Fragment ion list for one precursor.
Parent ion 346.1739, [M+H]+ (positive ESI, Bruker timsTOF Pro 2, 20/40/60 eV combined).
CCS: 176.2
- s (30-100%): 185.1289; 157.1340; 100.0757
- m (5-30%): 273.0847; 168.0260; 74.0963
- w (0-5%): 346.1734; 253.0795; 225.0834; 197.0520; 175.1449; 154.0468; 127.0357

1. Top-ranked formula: C16H22F3N3O2
2. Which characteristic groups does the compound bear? amide, urea, benzene ring, trifluoromethyl
3. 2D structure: CCN(CC(=O)Nc1ccccc1C(F)(F)F)C(=O)N(C)C(C)C
